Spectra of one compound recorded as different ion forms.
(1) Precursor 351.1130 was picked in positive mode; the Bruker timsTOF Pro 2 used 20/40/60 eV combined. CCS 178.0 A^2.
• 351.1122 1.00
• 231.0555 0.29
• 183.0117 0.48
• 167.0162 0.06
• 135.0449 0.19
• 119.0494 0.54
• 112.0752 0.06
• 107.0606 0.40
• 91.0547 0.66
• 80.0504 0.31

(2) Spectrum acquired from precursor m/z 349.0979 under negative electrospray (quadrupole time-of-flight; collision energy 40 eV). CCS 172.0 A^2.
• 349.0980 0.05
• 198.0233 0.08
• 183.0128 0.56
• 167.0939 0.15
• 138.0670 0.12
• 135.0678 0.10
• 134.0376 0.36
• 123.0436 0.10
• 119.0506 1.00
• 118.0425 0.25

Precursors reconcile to 350.1057 from 351.1130 as [M+H]+; 350.1052 from 349.0979 as [M-H]-.
Formula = C15H18N4O4S
Fragments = from the [M+H]+ precursor, 183.0117 C8H7O3S+, 119.0494 C8H7O+, 107.0606 C6H7N2+, 91.0547 C7H7+, 80.0504 C5H6N+
Smiles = COC1CN(S(=O)(=O)c2cccc3c2OCC3)CC1c1c[nH]nn1
